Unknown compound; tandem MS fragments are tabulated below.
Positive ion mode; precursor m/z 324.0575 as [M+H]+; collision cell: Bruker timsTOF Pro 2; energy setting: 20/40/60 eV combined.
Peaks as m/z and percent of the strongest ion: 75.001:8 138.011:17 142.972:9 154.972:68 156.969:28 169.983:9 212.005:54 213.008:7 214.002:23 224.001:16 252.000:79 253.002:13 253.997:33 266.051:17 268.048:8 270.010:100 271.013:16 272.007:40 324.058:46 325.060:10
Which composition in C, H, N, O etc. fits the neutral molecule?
C14H14ClN3O2S
What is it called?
N-[5-(2-chlorophenyl)-1,2,4-thiadiazol-3-yl]-2-(cyclopropylmethoxy)acetamide
Which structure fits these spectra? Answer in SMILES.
O=C(COCC1CC1)Nc1nsc(-c2ccccc2Cl)n1
